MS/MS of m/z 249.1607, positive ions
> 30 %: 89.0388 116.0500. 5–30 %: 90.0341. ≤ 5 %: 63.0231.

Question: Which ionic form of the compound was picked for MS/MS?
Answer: [M+H]+
Question: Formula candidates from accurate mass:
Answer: C11H21FN2O3 (-0.8 ppm), C12H25O3P (-2.9 ppm), C14H20N2O2 (+3.8 ppm), C11H24N2O2S (-9.8 ppm); 7 CHNOPSFCl formulas within 10 ppm
Question: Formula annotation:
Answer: C14H20N2O2
Question: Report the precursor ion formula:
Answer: C14H21N2O2+
Question: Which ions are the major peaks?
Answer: 116.0500 C8H6N+, 90.0341 C6H4N+, 89.0388 C7H5+
Question: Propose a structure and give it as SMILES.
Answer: COc1cc(C#N)ccc1CNC(CO)C(C)C
Question: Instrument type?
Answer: Bruker timsTOF Pro 2
Question: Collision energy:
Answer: 60 eV
Question: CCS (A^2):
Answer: 162.6
